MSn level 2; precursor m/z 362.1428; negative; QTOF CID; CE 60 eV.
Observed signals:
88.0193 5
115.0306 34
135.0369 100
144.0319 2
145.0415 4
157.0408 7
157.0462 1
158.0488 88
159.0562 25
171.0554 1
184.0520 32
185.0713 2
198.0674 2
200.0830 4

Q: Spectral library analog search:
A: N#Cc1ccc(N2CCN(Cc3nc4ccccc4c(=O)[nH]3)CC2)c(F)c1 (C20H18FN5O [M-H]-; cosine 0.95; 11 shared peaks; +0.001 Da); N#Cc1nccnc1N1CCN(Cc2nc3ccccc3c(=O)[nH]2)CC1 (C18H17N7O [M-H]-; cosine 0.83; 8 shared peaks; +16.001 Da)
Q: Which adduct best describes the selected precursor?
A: [M-H]-
Q: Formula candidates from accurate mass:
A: C20H18FN5O (+1.5 ppm), C18H23FN3O2P (-3.1 ppm), C19H23ClFN3O (-3.6 ppm), C12H25ClF3N5S (+8.1 ppm); 70 CHNOPSFCl formulas within 10 ppm
Q: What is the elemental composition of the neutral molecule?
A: C20H18FN5O
Q: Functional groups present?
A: tertiary amine; aniline nitrogen; nitrile; benzene ring; piperazine; pyrimidine; aryl fluoride
Q: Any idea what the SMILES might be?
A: N#Cc1c(F)cccc1N1CCN(Cc2nc3ccccc3c(=O)[nH]2)CC1
